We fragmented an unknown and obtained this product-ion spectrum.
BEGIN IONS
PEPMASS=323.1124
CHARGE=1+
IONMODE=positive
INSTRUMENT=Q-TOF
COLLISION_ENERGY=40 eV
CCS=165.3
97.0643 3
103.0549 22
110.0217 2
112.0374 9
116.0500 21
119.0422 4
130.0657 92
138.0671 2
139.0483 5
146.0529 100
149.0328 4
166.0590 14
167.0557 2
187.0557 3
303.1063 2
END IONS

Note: [M+H]+ assumed; M = 323.1124 - 1.0073 = 322.1051 Da.
formula_candidates=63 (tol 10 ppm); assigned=C15H13F3N4O; error=+3.0 ppm; rdbe=10
Peak-by-peak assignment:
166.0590 C5H7F3N3+, loss of C10H7NO
149.0328 C5H4F3N2+, loss of C10H10N2O
146.0529 C5H6F2N3+, loss of C10H8FNO
130.0657 C9H8N+, loss of C6H6F3N3O
116.0500 C8H6N+, loss of C7H8F3N3O
Fragmentation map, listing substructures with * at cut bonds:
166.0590 *Nc1cnn(C)c1C(F)(F)F
149.0328 *c1cnn(C)c1C(F)(F)F
130.0657 *CCc1ccc(C#N)cc1
116.0500 *Cc1ccc(C#N)cc1
It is 3-(4-cyanophenyl)-N-[1-methyl-5-(trifluoromethyl)-1H-pyrazol-4-yl]propanamide, C15H13F3N4O; SMILES string c1nn(C)c(C(F)(F)F)c1NC(=O)CCc1ccc(C#N)cc1.
